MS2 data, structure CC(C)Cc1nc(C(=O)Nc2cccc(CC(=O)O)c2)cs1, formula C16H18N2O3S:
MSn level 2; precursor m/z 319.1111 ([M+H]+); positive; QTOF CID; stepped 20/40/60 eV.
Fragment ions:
strong (>30%): 168.0484 [C8H10NOS+]
medium (5-30%): 99.0266 106.0658 [C7H8N+] 140.0532 [C7H10NS+] 166.0326 [C8H8NOS+] 170.0449 186.0589 273.1061 [C15H17N2OS+] 301.1005 [C16H17N2O2S+] 319.1114 [C16H19N2O3S+]
weak (<5%): 77.0390 [C6H5+] 79.0550 [C6H7+] 82.0656 84.9746 150.0376 [C8H8NS+] 162.0380
